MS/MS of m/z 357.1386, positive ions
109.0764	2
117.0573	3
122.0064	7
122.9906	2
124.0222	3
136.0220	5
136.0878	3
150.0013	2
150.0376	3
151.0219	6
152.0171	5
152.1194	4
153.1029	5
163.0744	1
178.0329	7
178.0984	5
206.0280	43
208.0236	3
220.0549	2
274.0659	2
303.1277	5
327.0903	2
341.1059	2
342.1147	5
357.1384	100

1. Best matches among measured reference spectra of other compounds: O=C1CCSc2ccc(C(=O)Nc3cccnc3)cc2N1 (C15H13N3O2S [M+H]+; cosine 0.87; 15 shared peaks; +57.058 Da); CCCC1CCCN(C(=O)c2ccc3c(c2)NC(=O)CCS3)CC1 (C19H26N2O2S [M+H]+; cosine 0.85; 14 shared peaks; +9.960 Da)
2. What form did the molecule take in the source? [M+H]+
3. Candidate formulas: C12H26Cl2N6S (-1.0 ppm), C18H20N4O2S (+1.8 ppm), C10H21F5N4O2S (+2.2 ppm); 84 CHNOPSFCl formulas within 10 ppm
4. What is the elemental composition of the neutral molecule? C18H20N4O2S
5. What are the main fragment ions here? 342.1147 C17H18N4O2S+, 206.0280 C10H8NO2S+, 178.0329 C9H8NOS+, 151.0219 C8H7OS+, 122.0064 C6H4NS+
6. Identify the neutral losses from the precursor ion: CH3 (a methyl radical) to 342.1147
7. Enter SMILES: CC(C)(C)c1ncc(NC(=O)c2ccc3c(c2)NC(=O)CCS3)cn1
8. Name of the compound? N-(2-tert-butylpyrimidin-5-yl)-4-oxo-2,3,4,5-tetrahydro-1,5-benzothiazepine-7-carboxamide
9. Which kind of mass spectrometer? Bruker timsTOF Pro 2
10. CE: stepped 20/40/60 eV
11. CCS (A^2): 200.1
